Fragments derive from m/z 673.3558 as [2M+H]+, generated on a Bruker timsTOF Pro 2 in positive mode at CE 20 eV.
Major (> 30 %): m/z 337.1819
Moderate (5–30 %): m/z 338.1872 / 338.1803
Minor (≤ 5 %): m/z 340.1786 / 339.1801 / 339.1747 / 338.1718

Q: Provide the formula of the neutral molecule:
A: C15H24N6OS
Q: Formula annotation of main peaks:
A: 337.1819 C15H25N6OS+
